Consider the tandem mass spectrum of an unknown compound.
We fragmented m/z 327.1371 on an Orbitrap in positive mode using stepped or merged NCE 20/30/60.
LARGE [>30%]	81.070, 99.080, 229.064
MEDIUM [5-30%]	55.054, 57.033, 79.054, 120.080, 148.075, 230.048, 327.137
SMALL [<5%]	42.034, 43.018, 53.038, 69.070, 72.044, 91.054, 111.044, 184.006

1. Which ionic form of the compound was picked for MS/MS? [M+H]+
2. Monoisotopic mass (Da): 326.1300
3. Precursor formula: C15H23N2O4S+
4. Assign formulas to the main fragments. 229.064 C9H13N2O3S+; 99.080 C6H11O+; 81.070 C6H9+
5. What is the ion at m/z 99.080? C6H11O+
6. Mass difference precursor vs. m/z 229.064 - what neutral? C6H10O
7. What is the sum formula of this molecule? C15H22N2O4S
8. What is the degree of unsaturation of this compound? 6
9. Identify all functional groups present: amide, sulfonamide, benzene ring
10. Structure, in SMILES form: CN(C)C(=O)c1cccc(S(=O)(=O)NC2CCCOCC2)c1
